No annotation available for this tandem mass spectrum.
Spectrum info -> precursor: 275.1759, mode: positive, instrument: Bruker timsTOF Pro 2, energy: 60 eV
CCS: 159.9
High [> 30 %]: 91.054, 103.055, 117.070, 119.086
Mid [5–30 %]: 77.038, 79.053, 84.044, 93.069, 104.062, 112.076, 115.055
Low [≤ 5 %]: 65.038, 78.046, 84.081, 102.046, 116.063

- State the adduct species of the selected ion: [M+H]+
- From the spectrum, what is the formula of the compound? C16H22N2O2
- Connectivity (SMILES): CCN1CC(C(=O)NCCc2cccc(C)c2)CC1=O
- Compound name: 1-ethyl-N-[2-(3-methylphenyl)ethyl]-5-oxopyrrolidine-3-carboxamide
